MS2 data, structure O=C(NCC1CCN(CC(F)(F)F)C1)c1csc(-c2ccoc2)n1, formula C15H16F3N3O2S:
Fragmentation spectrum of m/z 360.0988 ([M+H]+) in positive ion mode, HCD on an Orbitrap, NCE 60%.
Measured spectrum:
abundant (>30%): 196.0060. less abundant (5-30%): 180.0113 166.0837 164.0679 150.0006 112.0366 106.0285 55.0541.
